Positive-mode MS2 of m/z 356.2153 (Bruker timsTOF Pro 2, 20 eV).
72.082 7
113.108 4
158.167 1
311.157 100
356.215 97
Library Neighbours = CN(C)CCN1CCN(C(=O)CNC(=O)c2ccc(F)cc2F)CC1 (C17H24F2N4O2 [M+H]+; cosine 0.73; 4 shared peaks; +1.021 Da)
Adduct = [M+H]+
Candidate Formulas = C13H25N9O3 (0.0 ppm), C18H27F2N3O2 (+2.5 ppm), C15H34ClN3O2S (+5.6 ppm), C16H35FNO2PS (-8.4 ppm), C23H27F2N (-8.8 ppm); 33 CHNOPSFCl formulas within 10 ppm
Formula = C18H27F2N3O2
Fragments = 311.157 C16H21F2N2O2+; 113.108 C6H13N2+; 72.082 C4H10N+
Groups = amide; tertiary amine; benzene ring; piperazine; aryl fluoride
Smiles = CN(C)CCN1CCN(C(=O)CCCOc2ccc(F)cc2F)CC1
